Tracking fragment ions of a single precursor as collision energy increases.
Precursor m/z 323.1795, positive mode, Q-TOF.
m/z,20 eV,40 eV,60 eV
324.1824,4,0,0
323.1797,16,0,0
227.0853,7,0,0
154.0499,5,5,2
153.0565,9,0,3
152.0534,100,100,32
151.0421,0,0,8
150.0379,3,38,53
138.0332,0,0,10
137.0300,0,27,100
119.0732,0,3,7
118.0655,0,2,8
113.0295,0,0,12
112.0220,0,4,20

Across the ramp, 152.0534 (C8H10NS+) is the base peak at the low end and 137.0300 (C7H7NS+) at the high end.
Which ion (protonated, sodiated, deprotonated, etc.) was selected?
[M+H]+
Fragment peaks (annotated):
152.0534 C8H10NS+; 150.0379 C8H8NS+; 137.0300 C7H7NS+; 113.0295 C5H7NS+; 112.0220 C5H6NS+
Deduce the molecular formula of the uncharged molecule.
C17H26N2O2S
Inferred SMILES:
Cc1csc(C(NC(=O)COC2CCCC(C)C2)C2CC2)n1
